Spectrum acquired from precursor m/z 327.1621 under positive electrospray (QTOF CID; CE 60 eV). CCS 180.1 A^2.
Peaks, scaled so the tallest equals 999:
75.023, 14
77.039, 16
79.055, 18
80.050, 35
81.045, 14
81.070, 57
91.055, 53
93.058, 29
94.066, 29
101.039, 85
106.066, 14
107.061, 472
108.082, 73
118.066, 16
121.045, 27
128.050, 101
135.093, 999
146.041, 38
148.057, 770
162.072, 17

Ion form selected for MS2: [M+H]+. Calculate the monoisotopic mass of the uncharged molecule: 326.1543. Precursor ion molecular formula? C18H20FN4O+. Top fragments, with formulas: 148.057 C9H7FN+, 146.041 C9H5FN+. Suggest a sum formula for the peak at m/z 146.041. C9H5FN+. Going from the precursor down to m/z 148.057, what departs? C9H13N3O. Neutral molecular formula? C18H19FN4O. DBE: 11. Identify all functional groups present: amide; benzene ring; indole; pyrazole; aryl fluoride. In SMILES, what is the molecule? O=C(Cc1c[nH]c2cc(F)ccc12)NCc1[nH]nc2c1CCCC2. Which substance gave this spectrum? 2-(6-fluoro-1H-indol-3-yl)-N-[(4,5,6,7-tetrahydro-2H-indazol-3-yl)methyl]acetamide.
